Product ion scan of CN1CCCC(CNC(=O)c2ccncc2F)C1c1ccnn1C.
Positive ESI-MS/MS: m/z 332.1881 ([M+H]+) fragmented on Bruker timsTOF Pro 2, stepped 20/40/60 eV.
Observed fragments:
+++ 30-100%: 124.0201 [C6H3FNO+] 301.1464 [C16H18FN4O+] 332.1890 [C17H23FN5O+]
++ 5-30%: 95.0609 [C5H7N2+] 96.0247 [C5H3FN+] 110.0968 [C7H12N+] 133.0770 135.0923 149.1081 161.1083 192.1506 250.1361 [C13H17FN3O+]
+ 0-5%: 76.0184 [C5H2N+] 83.0605 [C4H7N2+] 96.0817 [C6H10N+] 97.0890 [C6H11N+] 108.0814 109.0766 119.0621 146.0844
CCS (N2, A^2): 179.7
